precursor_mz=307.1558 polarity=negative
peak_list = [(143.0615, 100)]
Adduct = [M-H]-
Candidate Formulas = C10H21F5N4O (-1.5 ppm), C18H20N4O (-2.1 ppm), C15H21FN4O2 (-5.8 ppm); 22 CHNOPSFCl formulas within 10 ppm
Formula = C18H20N4O
Fragments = 143.0615 C9H7N2-
Smiles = CC(C(=O)NCCn1cccc1)n1ccnc1-c1ccccc1
Instrument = Bruker timsTOF Pro 2
Collision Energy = 40 eV
Ccs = 179.3
